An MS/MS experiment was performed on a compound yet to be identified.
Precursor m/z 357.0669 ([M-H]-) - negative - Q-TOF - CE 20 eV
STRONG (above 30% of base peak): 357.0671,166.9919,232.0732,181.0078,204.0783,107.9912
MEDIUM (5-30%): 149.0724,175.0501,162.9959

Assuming [M-H]-, subtracting the adduct gives 357.0669 + 1.0073 = 358.0742 Da for the neutral.
Formula: C16H14N4O4S, +1.7 ppm, RDBE 12 (one of 131 candidates at 10 ppm).
Main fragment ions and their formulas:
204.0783 C10H10N3O2-, loss of C6H3NO2S
181.0078 C7H5N2O2S-, loss of C9H8N2O2
166.9919 C6H3N2O2S-, loss of C10H10N2O2
162.9959 C7H3N2OS-, loss of C9H10N2O3
149.0724 C8H9N2O-, loss of C8H4N2O3S
Fragment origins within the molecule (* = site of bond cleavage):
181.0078 *Cn1c(-c2cccs2)noc1=O
166.9919 *n1c(-c2cccs2)noc1=O
149.0724 *Nc1ccc(C(=O)NC)cc1
Spectrum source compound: CNC(=O)c1ccc(NC(=O)Cn2c(-c3cccs3)noc2=O)cc1, C16H14N4O4S.
Alternative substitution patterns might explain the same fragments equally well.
